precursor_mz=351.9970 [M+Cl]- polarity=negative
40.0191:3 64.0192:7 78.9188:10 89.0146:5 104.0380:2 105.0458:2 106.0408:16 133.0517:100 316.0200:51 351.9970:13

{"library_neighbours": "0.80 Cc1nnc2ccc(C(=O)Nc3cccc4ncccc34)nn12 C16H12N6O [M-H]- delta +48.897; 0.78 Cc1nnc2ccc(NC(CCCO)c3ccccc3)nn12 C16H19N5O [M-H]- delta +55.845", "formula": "C13H12BrN5", "precursor_ion": "C13H12BrClN5-", "smiles": "Cc1nnc2ccc(NCc3ccc(Br)cc3)nn12", "instrument": "Orbitrap ID-X, MSn scans merged into one pseudo-MS2", "collision_energy": "merged NCE 15/20/40/60"}
